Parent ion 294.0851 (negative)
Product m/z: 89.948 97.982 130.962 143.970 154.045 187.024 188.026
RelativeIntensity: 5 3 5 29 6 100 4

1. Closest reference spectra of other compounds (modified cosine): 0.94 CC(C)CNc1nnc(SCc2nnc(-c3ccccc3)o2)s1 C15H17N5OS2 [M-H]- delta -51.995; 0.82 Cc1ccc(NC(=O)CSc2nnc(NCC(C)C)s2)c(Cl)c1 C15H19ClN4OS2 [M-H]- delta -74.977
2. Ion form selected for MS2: [M-H]-
3. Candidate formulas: C12H17N5S2 (-0.5 ppm), C7H9F4N9 (+2.3 ppm), C9H18FN5OS2 (-4.4 ppm), C16H16ClF2N (-5.3 ppm), C6H13F4N5O4 (+6.8 ppm); 36 CHNOPSFCl formulas within 10 ppm
4. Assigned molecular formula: C12H17N5S2
5. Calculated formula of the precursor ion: C12H16N5S2-
6. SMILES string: n1c(N)cccc1CSc1nnc(NCC(C)C)s1
7. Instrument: Bruker timsTOF Pro 2
8. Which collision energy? 40 eV
9. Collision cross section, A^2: 173.6
